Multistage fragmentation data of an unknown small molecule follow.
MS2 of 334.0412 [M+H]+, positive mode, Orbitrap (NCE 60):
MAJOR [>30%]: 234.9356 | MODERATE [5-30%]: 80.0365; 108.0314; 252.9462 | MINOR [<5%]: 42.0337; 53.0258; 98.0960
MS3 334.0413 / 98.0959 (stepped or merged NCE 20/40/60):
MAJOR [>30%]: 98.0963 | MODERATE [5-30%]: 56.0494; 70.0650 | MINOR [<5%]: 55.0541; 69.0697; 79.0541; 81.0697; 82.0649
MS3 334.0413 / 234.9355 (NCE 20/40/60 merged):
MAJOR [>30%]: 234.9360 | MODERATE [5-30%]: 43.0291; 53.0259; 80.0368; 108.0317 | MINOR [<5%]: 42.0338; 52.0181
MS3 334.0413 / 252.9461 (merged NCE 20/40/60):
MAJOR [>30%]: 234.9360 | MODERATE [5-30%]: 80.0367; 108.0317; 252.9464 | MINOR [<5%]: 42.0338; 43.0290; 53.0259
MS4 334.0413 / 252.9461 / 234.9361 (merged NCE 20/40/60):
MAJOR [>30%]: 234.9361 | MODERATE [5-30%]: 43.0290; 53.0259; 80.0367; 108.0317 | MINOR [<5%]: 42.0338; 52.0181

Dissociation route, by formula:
C11H17IN3O+, minus C5H5IN2O gives C6H12N+
C11H17IN3O+, minus C6H13N gives C5H4IN2O+
FORMULA	C11H16IN3O
SMILES	CC1CCCN(C(=O)c2nn(C)cc2I)C1
